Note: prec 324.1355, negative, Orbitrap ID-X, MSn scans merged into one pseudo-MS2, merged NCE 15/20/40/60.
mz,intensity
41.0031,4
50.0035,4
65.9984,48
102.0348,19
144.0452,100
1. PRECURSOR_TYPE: [M-H]-
2. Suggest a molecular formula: C18H19N3O3
3. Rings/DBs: 11
4. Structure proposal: Cn1cccc1C(O)CCNC(=O)c1cc(-c2ccccc2)on1
